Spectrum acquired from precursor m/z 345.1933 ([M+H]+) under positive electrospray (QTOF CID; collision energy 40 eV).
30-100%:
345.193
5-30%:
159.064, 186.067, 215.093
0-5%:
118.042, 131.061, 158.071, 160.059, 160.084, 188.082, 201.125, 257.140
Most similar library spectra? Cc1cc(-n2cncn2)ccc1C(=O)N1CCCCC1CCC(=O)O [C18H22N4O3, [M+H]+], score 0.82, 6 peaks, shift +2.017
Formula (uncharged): C18H24N4O3
Which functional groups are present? amide; methoxy; benzene ring; morpholine
SMILES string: O1C(COC)CN(C(=O)c2ccc(-n3cncn3)c(C)c2)CC1(C)C
